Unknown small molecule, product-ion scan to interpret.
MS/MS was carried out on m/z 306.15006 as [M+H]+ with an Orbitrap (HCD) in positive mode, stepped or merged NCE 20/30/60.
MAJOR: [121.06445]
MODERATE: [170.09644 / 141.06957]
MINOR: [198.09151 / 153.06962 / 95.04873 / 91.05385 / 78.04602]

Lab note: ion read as [M+H]+, so M = 306.15006 - 1.0073 = 305.1428 Da.
Neutral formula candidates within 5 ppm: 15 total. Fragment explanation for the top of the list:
C17H20FNO3 +0.2 ppm, 100%
C10H20FN7OS -2.0 ppm, 100%
C11H21FN5O2P +3.6 ppm, 96%
C20H19NO2 +3.9 ppm, 100%
Coverage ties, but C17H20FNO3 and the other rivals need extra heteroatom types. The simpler C20H19NO2 is right (+3.9 ppm; RDBE 12).
MS2 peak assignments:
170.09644 C12H12N+, loss of C8H8O2
153.06962 C12H9+, loss of C8H11NO2
141.06957 C11H9+, loss of C9H11NO2
121.06445 C8H9O+, loss of C12H11NO; methoxybenzyl
95.04873 C6H7O+, loss of C14H13NO
91.05385 C7H7+, loss of C13H13NO2; benzyl/tropylium
Fragment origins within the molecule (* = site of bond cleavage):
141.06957 *Cc1cccc2ccccc12
121.06445 *Cc1ccc(OC)cc1
95.04873 *Oc1ccc(*)cc1
91.05385 *Cc1ccc(*)cc1
Assign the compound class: Benzenoids > Naphthalenes
With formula C20H19NO2, the structure that explains the spectrum is C(C(=O)NCc1ccc(OC)cc1)c1cccc2ccccc12.
